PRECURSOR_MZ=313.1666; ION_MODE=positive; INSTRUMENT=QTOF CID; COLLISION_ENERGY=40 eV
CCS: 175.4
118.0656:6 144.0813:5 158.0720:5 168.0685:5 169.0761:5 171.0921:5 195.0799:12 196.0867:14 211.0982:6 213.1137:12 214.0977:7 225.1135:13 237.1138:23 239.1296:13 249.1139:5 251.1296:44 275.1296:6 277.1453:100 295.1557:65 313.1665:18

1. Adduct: [M+H]+
2. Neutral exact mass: 312.1586
3. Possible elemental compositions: C17H20N4O2 (+2.2 ppm), C14H30ClO3P (-8.9 ppm), C11H25ClN4O4 (+9.3 ppm), C15H30Cl2O2 (-9.5 ppm); 31 CHNOPSFCl formulas within 10 ppm
4. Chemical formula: C17H20N4O2
5. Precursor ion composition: C17H21N4O2+
6. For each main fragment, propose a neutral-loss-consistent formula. 295.1557 C17H19N4O+; 277.1453 C17H17N4+; 251.1296 C15H15N4+; 237.1138 C14H13N4+; 196.0867 C12H10N3+
7. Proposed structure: OC1CC(O)CN(c2nccc(N3Cc4ccccc4C3)n2)C1
